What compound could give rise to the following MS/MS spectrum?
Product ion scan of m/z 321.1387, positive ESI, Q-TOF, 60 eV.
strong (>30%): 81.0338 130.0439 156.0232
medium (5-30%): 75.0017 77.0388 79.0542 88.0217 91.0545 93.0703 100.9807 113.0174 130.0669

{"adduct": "[M+H]+", "formula": "C15H20N4O2S", "smiles": "CCc1nnc(NC(=O)N2CCC(C)CC2c2ccco2)s1", "name": "N-(5-ethyl-1,3,4-thiadiazol-2-yl)-2-(furan-2-yl)-4-methylpiperidine-1-carboxamide"}
